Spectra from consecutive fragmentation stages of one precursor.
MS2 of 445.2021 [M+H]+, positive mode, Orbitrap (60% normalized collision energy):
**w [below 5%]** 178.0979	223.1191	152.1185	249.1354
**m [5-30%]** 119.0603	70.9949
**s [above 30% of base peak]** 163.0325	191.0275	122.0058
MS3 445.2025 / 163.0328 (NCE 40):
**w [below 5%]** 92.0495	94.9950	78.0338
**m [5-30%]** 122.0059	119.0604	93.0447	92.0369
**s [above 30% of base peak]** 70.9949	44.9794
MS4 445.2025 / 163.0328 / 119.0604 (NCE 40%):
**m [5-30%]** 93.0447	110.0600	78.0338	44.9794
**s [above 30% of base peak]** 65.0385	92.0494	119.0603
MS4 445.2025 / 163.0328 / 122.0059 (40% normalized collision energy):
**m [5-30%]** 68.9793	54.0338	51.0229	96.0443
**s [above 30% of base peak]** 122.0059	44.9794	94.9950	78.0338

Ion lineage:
C21H29N6O3S+, minus C13H22N4O3 gives C8H7N2S+, minus CS gives C7H7N2+
C21H29N6O3S+, minus C13H22N4O3 gives C8H7N2S+, minus C2H3N gives C6H4NS+
Question: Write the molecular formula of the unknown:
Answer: C21H28N6O3S
Question: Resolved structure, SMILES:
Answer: CCn1c(C2CCN(C(=O)c3sc(-n4cccc4)nc3C)CC2)nn(CCOC)c1=O
